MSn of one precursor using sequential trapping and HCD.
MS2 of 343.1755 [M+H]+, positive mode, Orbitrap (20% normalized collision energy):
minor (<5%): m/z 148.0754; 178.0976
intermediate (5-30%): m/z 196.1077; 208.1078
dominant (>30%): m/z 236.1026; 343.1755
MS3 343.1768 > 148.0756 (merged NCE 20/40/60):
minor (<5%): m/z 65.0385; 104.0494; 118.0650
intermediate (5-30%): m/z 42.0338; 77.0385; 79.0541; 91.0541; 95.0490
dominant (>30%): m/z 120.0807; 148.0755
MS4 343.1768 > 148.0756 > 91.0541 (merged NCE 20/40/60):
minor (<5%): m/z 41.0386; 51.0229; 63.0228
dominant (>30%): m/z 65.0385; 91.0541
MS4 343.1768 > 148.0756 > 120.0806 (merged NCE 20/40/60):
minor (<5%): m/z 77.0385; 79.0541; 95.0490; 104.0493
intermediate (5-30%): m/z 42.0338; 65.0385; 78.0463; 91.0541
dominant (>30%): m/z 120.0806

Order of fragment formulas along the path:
C18H23N4O3+ -(C9H13N3O2)-> C9H10NO+ -(C2H3NO)-> C7H7+
C18H23N4O3+ -(C9H13N3O2)-> C9H10NO+ -(CO)-> C8H10N+
1. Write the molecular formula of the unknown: C18H22N4O3
2. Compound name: N-METHYL-2-[4-METHYL-2-(MORPHOLIN-4-YL)-6-OXO-1,6-DIHYDROPYRIMIDIN-1-YL]-N-PHENYLACETAMIDE
3. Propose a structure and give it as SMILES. Cc1cc(=O)n(CC(=O)N(C)c2ccccc2)c(N2CCOCC2)n1
